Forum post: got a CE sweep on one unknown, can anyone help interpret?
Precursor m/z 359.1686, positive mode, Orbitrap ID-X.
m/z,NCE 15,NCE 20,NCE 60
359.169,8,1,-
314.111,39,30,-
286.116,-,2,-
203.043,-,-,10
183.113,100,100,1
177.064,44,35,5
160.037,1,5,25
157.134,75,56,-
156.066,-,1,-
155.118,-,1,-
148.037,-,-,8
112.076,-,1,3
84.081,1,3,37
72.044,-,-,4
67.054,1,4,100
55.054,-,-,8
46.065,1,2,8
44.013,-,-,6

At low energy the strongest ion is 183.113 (C9H15N2O2+), but at high energy 67.054 (C5H7+) outgrows it.
adduct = [M+H]+
formula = C16H21F3N4O2
smiles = CCNC(=O)C1(CNC(=O)NCc2cnccc2C(F)(F)F)CCC1
